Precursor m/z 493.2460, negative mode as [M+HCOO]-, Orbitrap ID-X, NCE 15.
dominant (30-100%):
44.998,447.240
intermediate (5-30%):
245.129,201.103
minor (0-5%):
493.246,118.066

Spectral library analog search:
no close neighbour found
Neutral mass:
448.2474
Elemental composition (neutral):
C26H32N4O3
SMILES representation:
CC(NC(=O)N1CC(c2ccccc2)C2COCCC21)c1ccc(NC(=O)NC2CC2)cc1
